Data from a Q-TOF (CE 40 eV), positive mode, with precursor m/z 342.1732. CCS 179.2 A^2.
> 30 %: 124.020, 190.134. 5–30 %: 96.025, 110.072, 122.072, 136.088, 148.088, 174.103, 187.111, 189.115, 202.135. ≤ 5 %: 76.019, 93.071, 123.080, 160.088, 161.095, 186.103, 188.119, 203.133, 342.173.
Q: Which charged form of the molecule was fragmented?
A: [M+H]+
Q: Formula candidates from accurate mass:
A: C18H20FN5O (+2.2 ppm), C13H29ClN3O3P (+7.1 ppm), C15H24FN5OS (-7.7 ppm); 37 CHNOPSFCl formulas within 10 ppm
Q: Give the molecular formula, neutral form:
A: C18H20FN5O
Q: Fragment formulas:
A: 190.134 C11H16N3+, 124.020 C6H3FNO+, 96.025 C5H3FN+
Q: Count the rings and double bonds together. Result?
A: 11
Q: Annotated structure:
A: O=C(c1ccncc1F)N1CC(c2nc(C3CC3)n[nH]2)C(C2CC2)C1
Q: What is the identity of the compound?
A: 4-[(3R,4R)-3-cyclopropyl-4-(3-cyclopropyl-1H-1,2,4-triazol-5-yl)pyrrolidine-1-carbonyl]-3-fluoropyridine
